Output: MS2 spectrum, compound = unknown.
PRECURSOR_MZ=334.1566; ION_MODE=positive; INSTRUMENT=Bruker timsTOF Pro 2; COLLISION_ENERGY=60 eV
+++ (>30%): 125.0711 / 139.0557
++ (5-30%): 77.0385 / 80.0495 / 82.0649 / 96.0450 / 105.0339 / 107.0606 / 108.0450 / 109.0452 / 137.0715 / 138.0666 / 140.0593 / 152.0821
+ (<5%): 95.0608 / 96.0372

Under [M+H]+, neutral M equals 334.1566 - 1.0073 = 333.1493 Da.
Formula: C17H20FN3O3, +1.4 ppm, RDBE 9 (one of 46 candidates at 10 ppm).
Sub-formulas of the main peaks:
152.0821 C7H10N3O+, loss of C10H11FO2
139.0557 C8H8FO+, loss of C9H13N3O2
138.0666 C6H8N3O+, loss of C11H13FO2
125.0711 C6H9N2O+, loss of C11H12FNO2
105.0339 C7H5O+, loss of C10H16FN3O2
82.0649 C5H8N+, loss of C12H13FN2O3
77.0385 C6H5+, loss of C11H16FN3O3; phenyl
The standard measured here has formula C17H20FN3O3 and structure COc1ccc(CCC(=O)N2CCc3c(O)nn(C)c3C2)cc1F.
